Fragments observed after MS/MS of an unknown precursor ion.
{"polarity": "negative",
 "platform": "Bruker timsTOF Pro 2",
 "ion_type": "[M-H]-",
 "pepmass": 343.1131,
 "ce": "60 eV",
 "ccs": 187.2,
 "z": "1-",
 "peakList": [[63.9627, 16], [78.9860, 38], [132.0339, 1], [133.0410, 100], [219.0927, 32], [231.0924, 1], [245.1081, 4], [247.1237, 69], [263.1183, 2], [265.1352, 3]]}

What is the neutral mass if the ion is [M-H]-? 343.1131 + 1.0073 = 344.1204 Da.
Mass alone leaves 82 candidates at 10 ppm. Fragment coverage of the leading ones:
C16H25O4PS -2.2 ppm, 100%
C18H20N2O3S +2.7 ppm, 100%
C17H25ClO3S -2.7 ppm, 100%
Explained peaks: C18H20N2O3S ties C16H25O4PS. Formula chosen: C18H20N2O3S (+2.7 ppm, RDBE 10).
Working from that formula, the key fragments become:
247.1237 C17H15N2-, loss of CH4O3S
219.0927 C15H11N2-, loss of C3H8O3S
133.0410 C7H5N2O-, loss of C11H14O2S
78.9860 CH3O2S-, loss of C17H16N2O
63.9627 O2S-, loss of C18H19N2O
Annotation: c1(NC(=O)c2ccc3c(c2)CCCC3)ccccc1NS(C)(=O)=O, C18H20N2O3S
